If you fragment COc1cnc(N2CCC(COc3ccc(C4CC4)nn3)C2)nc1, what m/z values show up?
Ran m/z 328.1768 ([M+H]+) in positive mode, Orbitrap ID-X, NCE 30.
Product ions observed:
138.0661 (86, C6H8N3O+), 164.0818 (9, C8H10N3O+), 177.1023 (2, C10H13N2O+), 190.0975 (3, C10H12N3O+), 191.1179 (5, C11H15N2O+), 192.1131 (100, C10H14N3O+), 203.1180 (4, C12H15N2O+), 328.1767 (24, C17H22N5O2+)
